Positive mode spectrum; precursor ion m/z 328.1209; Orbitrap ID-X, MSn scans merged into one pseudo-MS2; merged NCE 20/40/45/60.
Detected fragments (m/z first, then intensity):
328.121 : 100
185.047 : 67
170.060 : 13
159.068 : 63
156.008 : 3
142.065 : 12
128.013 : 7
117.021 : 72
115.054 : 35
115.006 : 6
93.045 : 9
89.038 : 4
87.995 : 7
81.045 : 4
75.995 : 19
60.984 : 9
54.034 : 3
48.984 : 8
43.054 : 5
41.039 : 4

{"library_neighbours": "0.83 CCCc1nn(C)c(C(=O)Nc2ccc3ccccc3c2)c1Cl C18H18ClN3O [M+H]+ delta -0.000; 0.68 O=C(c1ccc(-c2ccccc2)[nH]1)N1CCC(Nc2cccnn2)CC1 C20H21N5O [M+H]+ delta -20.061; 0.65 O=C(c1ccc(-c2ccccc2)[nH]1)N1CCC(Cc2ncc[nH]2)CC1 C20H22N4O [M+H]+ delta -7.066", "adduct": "[M+H]+", "formula": "C18H18ClN3O", "precursor_ion": "C18H19ClN3O+", "fragments": "185.047 C8H10ClN2O+; 170.060 C11H8NO+; 159.068 C7H12ClN2+; 142.065 C10H8N+; 117.021 C4H6ClN2+; 115.006 C4H4ClN2+; 93.045 C5H5N2+; 43.054 C3H7+", "groups": "amide, benzene ring, pyrazole, aryl chloride", "smiles": "C(=O)(Nc1cccc2ccccc12)c1c(Cl)c(CCC)nn1C"}
